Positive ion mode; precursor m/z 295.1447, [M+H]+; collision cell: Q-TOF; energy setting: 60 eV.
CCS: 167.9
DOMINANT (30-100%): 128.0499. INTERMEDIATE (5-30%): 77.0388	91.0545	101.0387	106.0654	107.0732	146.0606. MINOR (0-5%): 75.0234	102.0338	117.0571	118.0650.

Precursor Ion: C18H19N2O2+
Fragments: 146.0606 C9H8NO+, 128.0499 C9H6N+, 107.0732 C7H9N+, 106.0654 C7H8N+, 101.0387 C8H5+
Diagnostic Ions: 91.0545 = benzyl/tropylium, 77.0388 = phenyl
Formula: C18H18N2O2
Rdbe: 11
Groups: amide; lactam; benzene ring
Smiles: C1(=O)CC(C(=O)N(C)c2ccc(C)cc2)c2ccccc2N1
